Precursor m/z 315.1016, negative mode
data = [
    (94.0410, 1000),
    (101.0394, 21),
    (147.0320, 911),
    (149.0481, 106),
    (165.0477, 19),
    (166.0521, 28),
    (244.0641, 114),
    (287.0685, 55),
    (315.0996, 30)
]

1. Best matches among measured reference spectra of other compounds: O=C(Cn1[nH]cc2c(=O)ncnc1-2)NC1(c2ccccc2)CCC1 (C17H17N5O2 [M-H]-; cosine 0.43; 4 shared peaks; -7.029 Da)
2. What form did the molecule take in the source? [M-H]-
3. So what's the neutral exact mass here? 316.1091
4. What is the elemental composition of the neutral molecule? C16H17ClN4O
5. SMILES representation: Nc1ncncc1C(=O)NCC1(c2ccc(Cl)cc2)CCC1
6. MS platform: Bruker timsTOF Pro 2
7. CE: 40 eV
8. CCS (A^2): 183.1
